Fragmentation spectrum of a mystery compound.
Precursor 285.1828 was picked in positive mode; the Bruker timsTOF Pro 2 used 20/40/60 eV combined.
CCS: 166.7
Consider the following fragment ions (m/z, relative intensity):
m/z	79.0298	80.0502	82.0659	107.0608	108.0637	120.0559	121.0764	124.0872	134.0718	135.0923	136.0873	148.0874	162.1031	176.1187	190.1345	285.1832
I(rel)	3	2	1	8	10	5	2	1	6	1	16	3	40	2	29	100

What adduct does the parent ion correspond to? [M+H]+. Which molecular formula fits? C15H20N6. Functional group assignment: aniline nitrogen; piperidine; pyrimidine. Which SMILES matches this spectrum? Cc1cc(N2CCCC(Nc3cnccn3)C2)nc(C)n1.
